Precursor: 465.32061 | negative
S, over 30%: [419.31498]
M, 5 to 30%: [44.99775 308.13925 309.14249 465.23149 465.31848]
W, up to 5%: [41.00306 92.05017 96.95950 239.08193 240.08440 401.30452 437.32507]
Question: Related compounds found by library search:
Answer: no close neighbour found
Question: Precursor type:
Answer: [M+HCOO]-
Question: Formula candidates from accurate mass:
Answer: C24H43F3O2 (+2.1 ppm), C24H46F2OS (-3.2 ppm), C26H44O4 (-3.7 ppm), C27H42F2O (+4.8 ppm); 11 CHNOPSFCl formulas within 5 ppm
Question: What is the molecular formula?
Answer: C26H44O4
Question: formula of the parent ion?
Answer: C27H45O6-
Question: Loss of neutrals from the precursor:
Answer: CH2O2 (formic acid from the adduct) to 419.31498
Question: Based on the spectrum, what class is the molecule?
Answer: Bile acids, alcohols and derivatives
Question: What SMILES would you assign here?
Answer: C1(CC)C(O)C2C3CCC(C(C)CCC(=O)O)C3(C)CCC2C2(C)CCC(O)CC12
Question: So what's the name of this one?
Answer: Obeticholic acid
Question: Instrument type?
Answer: Orbitrap ID-X, MSn scans merged into one pseudo-MS2
Question: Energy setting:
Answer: NCE 15/20/40/60 merged
